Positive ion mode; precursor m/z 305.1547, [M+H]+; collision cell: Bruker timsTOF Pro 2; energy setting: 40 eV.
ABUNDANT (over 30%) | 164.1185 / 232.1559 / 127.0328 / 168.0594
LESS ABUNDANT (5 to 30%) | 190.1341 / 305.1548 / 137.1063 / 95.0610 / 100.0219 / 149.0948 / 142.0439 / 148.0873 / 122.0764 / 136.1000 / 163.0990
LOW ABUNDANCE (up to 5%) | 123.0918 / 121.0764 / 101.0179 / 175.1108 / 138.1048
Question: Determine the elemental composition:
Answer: C14H20N6S
Question: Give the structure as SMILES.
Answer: Cc1nsc(N2CCN(c3ccnc(C(C)C)n3)CC2)n1
